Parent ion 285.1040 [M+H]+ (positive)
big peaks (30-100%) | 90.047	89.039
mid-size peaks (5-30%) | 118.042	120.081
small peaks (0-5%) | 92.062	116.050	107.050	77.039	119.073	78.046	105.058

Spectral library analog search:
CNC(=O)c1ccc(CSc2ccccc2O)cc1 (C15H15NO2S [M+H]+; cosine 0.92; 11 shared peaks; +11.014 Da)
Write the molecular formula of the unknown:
C16H13FN2O2
Signature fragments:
77.039 = phenyl
Calc. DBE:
11
Tentative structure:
CNC(=O)c1ccc(COc2cccc(F)c2C#N)cc1
State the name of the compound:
4-[(2-cyano-3-fluorophenoxy)methyl]-N-methylbenzamide
Which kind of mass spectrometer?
Bruker timsTOF Pro 2
Which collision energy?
60 eV
CCS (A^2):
158.5
